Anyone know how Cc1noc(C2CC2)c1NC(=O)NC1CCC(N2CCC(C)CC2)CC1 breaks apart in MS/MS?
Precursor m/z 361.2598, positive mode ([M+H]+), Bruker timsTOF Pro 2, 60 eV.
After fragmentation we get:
70.066 | 4; 77.039 | 4; 79.055 | 20; 80.050 | 8
81.071 | 48; 94.066 | 3; 97.041 | 4; 98.061 | 27
98.097 | 17; 100.113 | 100; 111.056 | 7; 112.077 | 3
138.128 | 5; 139.088 | 4; 180.175 | 3; 223.181 | 14
CCS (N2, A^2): 192.4
